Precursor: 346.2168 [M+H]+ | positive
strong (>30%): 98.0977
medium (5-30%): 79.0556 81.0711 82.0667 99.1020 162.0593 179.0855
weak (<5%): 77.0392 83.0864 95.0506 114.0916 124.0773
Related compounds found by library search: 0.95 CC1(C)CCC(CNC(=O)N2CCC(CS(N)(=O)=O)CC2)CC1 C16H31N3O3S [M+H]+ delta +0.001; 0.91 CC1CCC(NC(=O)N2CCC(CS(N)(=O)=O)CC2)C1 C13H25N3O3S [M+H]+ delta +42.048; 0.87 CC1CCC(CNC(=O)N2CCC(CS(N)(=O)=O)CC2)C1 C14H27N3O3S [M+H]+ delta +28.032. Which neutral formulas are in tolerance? C21H28FNO2 (-2.6 ppm), C16H31N3O3S (+2.6 ppm), C13H30ClF2N5O (-3.4 ppm), C13H27N7O4 (-8.5 ppm), C15H30F3NO4 (-9.2 ppm); 24 CHNOPSFCl formulas within 10 ppm. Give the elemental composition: C16H31N3O3S. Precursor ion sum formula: C16H32N3O3S+. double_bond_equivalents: 3. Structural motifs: sulfonamide; urea; piperidine. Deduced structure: CC(CC1CCCCC1)NC(=O)N1CCC(CS(N)(=O)=O)CC1. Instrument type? Bruker timsTOF Pro 2. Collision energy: 60 eV. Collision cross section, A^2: 184.5.
